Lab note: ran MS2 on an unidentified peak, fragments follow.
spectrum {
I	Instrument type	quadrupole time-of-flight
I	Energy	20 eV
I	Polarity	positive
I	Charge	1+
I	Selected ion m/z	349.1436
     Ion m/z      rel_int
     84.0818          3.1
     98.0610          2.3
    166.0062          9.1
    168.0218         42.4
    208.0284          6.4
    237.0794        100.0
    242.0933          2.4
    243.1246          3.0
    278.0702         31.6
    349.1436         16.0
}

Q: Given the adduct [M+H]+, what is the neutral mass? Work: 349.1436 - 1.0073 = 348.1363 Da.
Accurate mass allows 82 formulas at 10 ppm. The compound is C17H21ClN4O2 (+2.9 ppm, 9 rings plus double bonds).
Reading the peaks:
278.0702 C13H13ClN3O2+, loss of pyrrolidine (C4H9N)
237.0794 C12H14ClN2O+, loss of C5H8N2O
208.0284 C9H7ClN3O+, loss of C8H15NO
168.0218 C8H7ClNO+, loss of C9H15N3O
166.0062 C8H5ClNO+, loss of C9H17N3O
Fragments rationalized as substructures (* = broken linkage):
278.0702 *C(=O)c1cc(Cl)ccc1NCc1noc(C(C)C)n1
237.0794 *CNc1ccc(Cl)cc1C(=O)N1CCCC1
208.0284 *c1nc(CNc2ccc(Cl)cc2*)no1
168.0218 *CNc1ccc(Cl)cc1C(*)=O
Final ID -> C(C)(C)c1nc(CNc2ccc(Cl)cc2C(=O)N2CCCC2)no1 | C17H21ClN4O2
